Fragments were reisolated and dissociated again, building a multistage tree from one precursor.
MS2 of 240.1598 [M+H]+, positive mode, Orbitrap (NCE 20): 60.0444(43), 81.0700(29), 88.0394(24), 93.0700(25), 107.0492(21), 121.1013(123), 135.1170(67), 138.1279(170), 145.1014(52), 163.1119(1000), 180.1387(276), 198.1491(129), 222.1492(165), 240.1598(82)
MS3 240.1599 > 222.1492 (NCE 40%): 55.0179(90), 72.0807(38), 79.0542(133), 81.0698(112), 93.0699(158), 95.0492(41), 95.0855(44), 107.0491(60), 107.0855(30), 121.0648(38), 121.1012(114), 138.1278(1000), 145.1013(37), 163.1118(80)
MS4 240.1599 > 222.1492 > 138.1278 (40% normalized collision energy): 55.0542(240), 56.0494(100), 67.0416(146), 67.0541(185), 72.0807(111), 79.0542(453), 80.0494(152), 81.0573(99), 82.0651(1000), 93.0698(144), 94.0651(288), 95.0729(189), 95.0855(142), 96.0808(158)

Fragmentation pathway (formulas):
C13H22NO3+ -(H2O)-> C13H20NO2+ -(C4H4O2)-> C9H16N+
Predicted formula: C13H21NO3. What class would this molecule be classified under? Amino acids, peptides, and analogues. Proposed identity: (5E,7E)-3-acetamidoundeca-5,7-dienoic acid. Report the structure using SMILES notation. C(C)(=O)NC(CC=CC=CCCC)CC(=O)O.
